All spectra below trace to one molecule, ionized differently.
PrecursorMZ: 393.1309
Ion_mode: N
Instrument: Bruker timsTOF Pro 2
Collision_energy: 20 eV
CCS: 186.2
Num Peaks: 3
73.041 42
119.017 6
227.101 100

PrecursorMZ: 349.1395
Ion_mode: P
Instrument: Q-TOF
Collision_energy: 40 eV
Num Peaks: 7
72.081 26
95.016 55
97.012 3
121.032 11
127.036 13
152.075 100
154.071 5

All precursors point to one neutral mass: 348.1327 from 393.1309 as [M+HCOO]-; 348.1322 from 349.1395 as [M+H]+.
formula: C15H22F2N2O3S
fragments: from the [M+H]+ precursor, 152.075 C5H14NO2S+; 127.036 C7H5F2+; 121.032 C4H9O2S+; 95.016 C2H7O2S+; 72.081 C4H10N+
smiles: C(C)(CS(C)(=O)=O)N(C)C(=O)NCC(C)c1ccc(F)c(F)c1
